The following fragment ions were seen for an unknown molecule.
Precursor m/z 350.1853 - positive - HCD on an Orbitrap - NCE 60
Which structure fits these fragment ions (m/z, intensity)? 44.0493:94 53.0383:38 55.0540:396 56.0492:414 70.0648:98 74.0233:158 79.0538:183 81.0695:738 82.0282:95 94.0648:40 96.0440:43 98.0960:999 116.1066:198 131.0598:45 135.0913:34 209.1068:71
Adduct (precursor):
[M+H]+
Monoisotopic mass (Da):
349.1790
Calculated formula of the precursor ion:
C21H24N3O2+
Determine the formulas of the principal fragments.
98.0960 C6H12N+; 81.0695 C6H9+; 56.0492 C3H6N+
What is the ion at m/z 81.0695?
C6H9+
What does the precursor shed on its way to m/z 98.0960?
C15H12N2O2
What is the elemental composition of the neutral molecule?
C21H23N3O2
What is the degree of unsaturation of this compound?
12
List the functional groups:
alcohol; urea; benzene ring; indole; piperidine
Annotated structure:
CC1CCC(O)CN1C(=O)Nc1c(-c2ccccc2)[nH]c2ccccc12
Exam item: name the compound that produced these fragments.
rac-(2R,5S)-5-hydroxy-2-methyl-N-(2-phenyl-1H-indol-3-yl)piperidine-1-carboxamide
